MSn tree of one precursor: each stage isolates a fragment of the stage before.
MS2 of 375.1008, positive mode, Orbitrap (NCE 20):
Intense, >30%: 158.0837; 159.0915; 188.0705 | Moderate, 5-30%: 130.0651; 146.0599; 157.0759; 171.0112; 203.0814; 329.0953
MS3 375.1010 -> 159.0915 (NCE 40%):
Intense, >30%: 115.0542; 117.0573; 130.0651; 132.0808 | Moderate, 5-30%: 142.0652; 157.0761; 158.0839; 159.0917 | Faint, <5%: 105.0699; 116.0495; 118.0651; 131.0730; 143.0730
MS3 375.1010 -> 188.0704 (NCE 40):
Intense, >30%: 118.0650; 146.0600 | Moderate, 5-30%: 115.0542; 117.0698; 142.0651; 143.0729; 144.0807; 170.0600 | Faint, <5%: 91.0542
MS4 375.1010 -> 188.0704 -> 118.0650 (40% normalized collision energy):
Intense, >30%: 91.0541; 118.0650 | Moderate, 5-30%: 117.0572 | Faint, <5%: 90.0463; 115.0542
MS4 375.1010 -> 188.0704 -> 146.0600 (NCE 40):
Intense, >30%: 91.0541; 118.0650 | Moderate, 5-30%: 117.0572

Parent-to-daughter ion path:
C18H19N2O5S+ -(C8H8O5S)-> C10H11N2+
C18H19N2O5S+ -(C7H9NO3S)-> C11H10NO2+ -(C3H2O2)-> C8H8N+
C18H19N2O5S+ -(C7H9NO3S)-> C11H10NO2+ -(C2H2O)-> C9H8NO+
Adduct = [M+H]+
Formula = C18H18N2O5S
Smiles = COc1ccc(S(=O)(=O)NC(Cc2c[nH]c3ccccc23)C(=O)O)cc1
